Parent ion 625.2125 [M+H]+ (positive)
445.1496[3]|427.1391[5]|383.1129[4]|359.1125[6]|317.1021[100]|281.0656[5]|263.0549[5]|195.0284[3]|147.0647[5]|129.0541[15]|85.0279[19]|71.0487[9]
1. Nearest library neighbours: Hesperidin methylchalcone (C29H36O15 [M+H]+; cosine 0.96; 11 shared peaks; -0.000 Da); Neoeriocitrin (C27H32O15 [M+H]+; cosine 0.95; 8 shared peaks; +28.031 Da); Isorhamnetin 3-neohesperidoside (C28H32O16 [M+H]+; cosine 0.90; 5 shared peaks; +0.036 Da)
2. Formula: C29H36O15
3. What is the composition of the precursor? C29H37O15+
4. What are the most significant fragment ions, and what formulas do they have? 427.1391 C23H23O8+, 359.1125 C19H19O7+, 317.1021 C17H17O6+, 263.0549 C13H11O6+, 147.0647 C6H11O4+, 129.0541 C6H9O3+, 85.0279 C4H5O2+, 71.0487 C4H7O+
5. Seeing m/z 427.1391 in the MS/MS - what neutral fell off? C6H14O7
6. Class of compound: Flavonoids
7. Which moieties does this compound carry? ketone; phenol; alcohol; methoxy; glycoside; benzene ring
8. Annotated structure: COc1ccc(C2CC(=O)c3c(O)cc(OC4OC(COC5OC(C)C(O)C(O)C5O)C(O)C(O)C4O)cc3O2)cc1OC
9. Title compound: Methyl hesperidin
10. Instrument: Orbitrap ID-X
11. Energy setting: NCE 20
